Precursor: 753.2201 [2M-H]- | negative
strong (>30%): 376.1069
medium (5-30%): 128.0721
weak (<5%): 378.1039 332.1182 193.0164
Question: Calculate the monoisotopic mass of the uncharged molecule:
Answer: 377.1142
Question: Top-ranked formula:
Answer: C18H20ClN3O4
Question: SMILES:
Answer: O=C(O)C1CCCN(C(=O)CCCc2nc(-c3ccc(Cl)cc3)no2)C1
Question: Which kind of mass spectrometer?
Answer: Bruker timsTOF Pro 2
Question: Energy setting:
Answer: 40 eV
Question: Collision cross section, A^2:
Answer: 263.2
